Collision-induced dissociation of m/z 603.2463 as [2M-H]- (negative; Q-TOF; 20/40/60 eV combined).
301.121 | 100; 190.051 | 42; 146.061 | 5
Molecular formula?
C16H18N2O4
SMILES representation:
CC(C)c1cc(C(=O)Nc2cccc(CCC(=O)O)c2)on1
